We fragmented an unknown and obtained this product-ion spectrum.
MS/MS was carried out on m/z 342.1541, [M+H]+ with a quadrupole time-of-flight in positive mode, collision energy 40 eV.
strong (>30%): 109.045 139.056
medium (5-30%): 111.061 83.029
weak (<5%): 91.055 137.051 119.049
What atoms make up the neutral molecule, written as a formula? C17H24FNO3S. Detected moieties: amide, methoxy, benzene ring, aryl fluoride. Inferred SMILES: COc1ccc(F)cc1CS(=O)CC(=O)NCC1CCCCC1. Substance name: N-(cyclohexylmethyl)-2-[(5-fluoro-2-methoxyphenyl)methanesulfinyl]acetamide.
